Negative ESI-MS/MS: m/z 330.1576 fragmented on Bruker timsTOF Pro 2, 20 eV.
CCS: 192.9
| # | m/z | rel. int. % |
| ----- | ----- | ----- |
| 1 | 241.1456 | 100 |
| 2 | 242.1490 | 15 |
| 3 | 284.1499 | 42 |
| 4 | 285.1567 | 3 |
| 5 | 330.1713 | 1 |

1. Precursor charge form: [M+HCOO]-
2. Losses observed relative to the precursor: CH2O2 (formic acid from the adduct) to 284.1499
3. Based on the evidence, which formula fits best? C15H19N5O
4. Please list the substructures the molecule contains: urea, benzene ring, piperidine, pyrimidine
5. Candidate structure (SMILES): C1(Nc2ncnc3c(C)cccc23)CCCN(C(N)=O)C1
6. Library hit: 3-[(8-methylquinazolin-4-yl)amino]piperidine-1-carboxamide
